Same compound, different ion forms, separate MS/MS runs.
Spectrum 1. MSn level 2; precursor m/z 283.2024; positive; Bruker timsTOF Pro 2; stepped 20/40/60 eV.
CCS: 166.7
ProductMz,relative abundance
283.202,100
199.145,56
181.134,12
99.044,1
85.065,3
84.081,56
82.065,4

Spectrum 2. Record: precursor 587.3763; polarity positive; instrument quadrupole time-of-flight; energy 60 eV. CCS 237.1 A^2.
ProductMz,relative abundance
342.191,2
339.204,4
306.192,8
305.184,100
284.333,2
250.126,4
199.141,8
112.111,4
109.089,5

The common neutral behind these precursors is 282.1951 from 283.2024 as [M+H]+, 282.1935 from 587.3763 as [2M+Na]+.
- what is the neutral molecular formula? C15H26N2O3
- Fragmentation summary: from the [M+H]+ precursor, 199.145 C10H19N2O2+, 181.134 C10H17N2O+, 84.081 C5H10N+, 82.065 C5H8N+
- Give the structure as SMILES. CC(C)(C)C(=O)N1CCC(NC(=O)C2CCOC2)CC1
